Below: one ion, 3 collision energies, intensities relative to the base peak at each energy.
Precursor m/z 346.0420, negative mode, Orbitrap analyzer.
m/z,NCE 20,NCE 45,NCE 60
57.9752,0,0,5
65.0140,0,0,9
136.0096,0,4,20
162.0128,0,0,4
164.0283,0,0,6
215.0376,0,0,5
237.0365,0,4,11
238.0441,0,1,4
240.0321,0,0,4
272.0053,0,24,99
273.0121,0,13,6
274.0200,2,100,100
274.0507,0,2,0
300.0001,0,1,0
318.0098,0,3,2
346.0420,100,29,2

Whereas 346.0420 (C16H13ClN3O2S-) is the most intense fragment under gentle conditions, 274.0200 (C13H9ClN3S-) prevails under harsh ones.
Adduct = [M-H]-
Formula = C16H14ClN3O2S
Smiles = CCOC(=O)c1sc2ncnc(Nc3ccc(Cl)cc3)c2c1C
